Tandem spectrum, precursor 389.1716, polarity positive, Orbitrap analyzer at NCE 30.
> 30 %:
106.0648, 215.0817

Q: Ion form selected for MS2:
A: [M+H]+
Q: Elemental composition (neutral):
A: C21H20N6O2
Q: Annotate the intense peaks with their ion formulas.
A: 215.0817 C12H11N2O2+; 106.0648 C7H8N+
Q: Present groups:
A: amide; benzene ring; pyrimidine
Q: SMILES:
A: O=C(CCCc1nc(=O)c2ccccc2[nH]1)Nc1ccc(Cn2cncn2)cc1
